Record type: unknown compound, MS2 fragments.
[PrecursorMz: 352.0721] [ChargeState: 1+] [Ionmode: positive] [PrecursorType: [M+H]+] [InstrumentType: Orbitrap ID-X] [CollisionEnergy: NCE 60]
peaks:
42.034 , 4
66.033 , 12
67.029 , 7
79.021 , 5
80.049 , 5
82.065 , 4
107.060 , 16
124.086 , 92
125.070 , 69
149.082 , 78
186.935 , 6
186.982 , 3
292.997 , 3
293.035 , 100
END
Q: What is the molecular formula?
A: C15H15Cl2N5O
Q: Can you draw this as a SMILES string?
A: CC(=O)N=C(Nc1nc(C)cc(C)n1)Nc1ccc(Cl)cc1Cl
